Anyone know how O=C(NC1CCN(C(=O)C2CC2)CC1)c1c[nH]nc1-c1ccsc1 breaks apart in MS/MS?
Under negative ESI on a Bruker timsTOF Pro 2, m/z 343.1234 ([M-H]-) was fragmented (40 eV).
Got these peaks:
- abundant, > 30 %: 149.0179 [C7H5N2S-]
- less abundant, 5–30 %: 121.0119 191.0157 343.1233 [C17H19N4O2S-]
CCS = 201.9
